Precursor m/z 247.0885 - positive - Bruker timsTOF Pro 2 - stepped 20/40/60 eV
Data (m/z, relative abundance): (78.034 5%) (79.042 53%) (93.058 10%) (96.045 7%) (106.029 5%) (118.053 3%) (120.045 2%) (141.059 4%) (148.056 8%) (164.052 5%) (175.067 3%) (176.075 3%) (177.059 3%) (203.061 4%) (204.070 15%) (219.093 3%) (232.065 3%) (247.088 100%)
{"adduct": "[M+H]+", "formula": "C13H11FN2O2", "smiles": "COc1cc(NC(=O)c2ccncc2)ccc1F"}
